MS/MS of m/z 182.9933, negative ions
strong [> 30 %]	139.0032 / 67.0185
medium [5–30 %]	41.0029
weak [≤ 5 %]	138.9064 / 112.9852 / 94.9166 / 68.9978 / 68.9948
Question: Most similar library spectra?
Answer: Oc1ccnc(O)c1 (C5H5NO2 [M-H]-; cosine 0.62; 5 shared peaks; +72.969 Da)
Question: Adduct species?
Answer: [M-H]-
Question: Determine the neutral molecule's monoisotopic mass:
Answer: 184.0008
Question: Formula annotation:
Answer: C7H4O6
Question: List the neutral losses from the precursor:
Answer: CO2 (carbon dioxide) to 139.0032
Question: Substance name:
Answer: Chelidonic acid
Question: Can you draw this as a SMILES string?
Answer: O=C(O)c1cc(=O)cc(C(=O)O)o1
Question: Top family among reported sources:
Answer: Papaveraceae
Question: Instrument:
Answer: Orbitrap ID-X
Question: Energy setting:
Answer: merged NCE 15/20/60
